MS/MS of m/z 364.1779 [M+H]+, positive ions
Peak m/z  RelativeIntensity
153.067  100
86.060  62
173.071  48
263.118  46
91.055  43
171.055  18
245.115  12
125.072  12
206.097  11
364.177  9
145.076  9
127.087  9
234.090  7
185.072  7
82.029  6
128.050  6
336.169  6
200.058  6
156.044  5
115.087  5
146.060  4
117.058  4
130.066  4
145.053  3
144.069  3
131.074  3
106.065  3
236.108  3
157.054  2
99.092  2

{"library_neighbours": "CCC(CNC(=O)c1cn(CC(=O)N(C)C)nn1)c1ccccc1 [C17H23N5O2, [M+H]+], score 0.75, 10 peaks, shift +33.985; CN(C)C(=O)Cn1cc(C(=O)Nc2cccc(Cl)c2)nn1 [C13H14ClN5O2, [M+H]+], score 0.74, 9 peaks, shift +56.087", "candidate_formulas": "C19H26ClN3O2 (-2.0 ppm), C10H28ClFN7O2P (-2.3 ppm), C11H23FN9O2P (+2.7 ppm), C20H21N5O2 (+3.0 ppm), C17H22F5N3 (-7.6 ppm); 54 CHNOPSFCl formulas within 10 ppm", "formula": "C20H21N5O2", "precursor_ion": "C20H22N5O2+", "fragments": "117.058 C8H7N+; 91.055 C7H7+; 86.060 C4H8NO+", "diagnostic_ions": "91.055 = benzyl/tropylium", "smiles": "CN(C)C(=O)Cn1cc(C(=O)Nc2ccccc2Cc2ccccc2)nn1", "instrument": "Bruker timsTOF Pro 2", "collision_energy": "stepped 20/40/60 eV", "ccs": "182.9"}
